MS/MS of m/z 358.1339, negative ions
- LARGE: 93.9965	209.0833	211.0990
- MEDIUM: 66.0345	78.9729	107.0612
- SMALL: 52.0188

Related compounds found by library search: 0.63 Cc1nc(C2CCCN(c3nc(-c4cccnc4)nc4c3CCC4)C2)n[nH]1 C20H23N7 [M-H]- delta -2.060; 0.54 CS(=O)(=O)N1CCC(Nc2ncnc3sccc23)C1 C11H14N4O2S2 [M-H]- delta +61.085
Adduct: [M-H]-
Empirical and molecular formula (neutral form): C17H21N5O2S
What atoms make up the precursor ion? C17H20N5O2S-
Proposed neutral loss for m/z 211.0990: C5H9NO2S
Structure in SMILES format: CS(=O)(=O)NC1CC(Nc2nc(-c3cccnc3)nc3c2CCC3)C1
MS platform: Orbitrap ID-X
Energy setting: NCE 60%
